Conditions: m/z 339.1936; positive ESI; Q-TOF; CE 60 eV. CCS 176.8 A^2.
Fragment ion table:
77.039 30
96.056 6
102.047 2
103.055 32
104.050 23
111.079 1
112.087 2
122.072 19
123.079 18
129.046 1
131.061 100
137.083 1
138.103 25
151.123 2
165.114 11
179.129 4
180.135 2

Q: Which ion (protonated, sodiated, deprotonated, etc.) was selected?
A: [M+H]+
Q: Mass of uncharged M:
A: 338.1855
Q: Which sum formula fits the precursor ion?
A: C18H23N6O+
Q: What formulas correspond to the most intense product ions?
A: 179.129 C9H15N4+, 165.114 C8H13N4+, 138.103 C7H12N3+, 131.061 C8H7N2+, 122.072 C6H8N3+, 96.056 C4H6N3+, 77.039 C6H5+
Q: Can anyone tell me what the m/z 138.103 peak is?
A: C7H12N3+
Q: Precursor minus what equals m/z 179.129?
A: C9H8N2O
Q: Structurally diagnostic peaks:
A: 77.039 = phenyl
Q: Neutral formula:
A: C18H22N6O
Q: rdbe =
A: 11
Q: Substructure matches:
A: amide; benzene ring; pyrazole
Q: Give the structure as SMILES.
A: CC1c2nnc(C(C)C)n2CCN1C(=O)Cn1ncc2ccccc21
